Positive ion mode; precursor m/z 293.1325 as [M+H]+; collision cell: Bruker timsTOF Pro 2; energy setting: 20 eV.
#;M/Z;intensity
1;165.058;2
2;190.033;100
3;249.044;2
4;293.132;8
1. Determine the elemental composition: C15H20N2O2S
2. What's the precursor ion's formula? C15H21N2O2S+
3. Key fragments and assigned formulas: 190.033 C10H8NOS+
4. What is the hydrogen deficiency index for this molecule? 7
5. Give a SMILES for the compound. Cc1ccc(-c2c[nH]cc2C(=O)NC(CO)C(C)C)s1
6. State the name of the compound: N-[(2S)-1-hydroxy-3-methylbutan-2-yl]-4-(5-methylthiophen-2-yl)-1H-pyrrole-3-carboxamide
